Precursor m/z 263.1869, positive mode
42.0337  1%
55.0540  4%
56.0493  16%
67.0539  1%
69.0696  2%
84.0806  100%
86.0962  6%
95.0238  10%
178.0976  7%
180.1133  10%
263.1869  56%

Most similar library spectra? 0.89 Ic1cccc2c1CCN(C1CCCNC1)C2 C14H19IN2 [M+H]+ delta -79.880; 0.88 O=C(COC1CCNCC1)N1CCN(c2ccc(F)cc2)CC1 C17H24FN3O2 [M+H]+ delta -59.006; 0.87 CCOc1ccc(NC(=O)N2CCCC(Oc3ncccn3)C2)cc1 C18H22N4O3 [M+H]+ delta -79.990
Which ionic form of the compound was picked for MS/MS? [M+H]+
Proposed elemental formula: C14H22N4O
Peaks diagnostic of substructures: 84.0806 = tetrahydropyridinium (piperidine type)
Output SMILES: CC1(CNC(=O)c2cnn(C3CCCNC3)c2)CC1
Which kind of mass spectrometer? Orbitrap ID-X, MSn scans merged into one pseudo-MS2
Collision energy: stepped or merged NCE 20/30/40/60
